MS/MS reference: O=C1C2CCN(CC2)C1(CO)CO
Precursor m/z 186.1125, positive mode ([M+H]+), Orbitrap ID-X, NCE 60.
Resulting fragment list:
Tall, > 30 % at m/z 138.091.
Medium, 5–30 % at m/z 55.054 82.065 84.081 96.081 108.081 110.060 110.096 120.081 128.071 156.102.
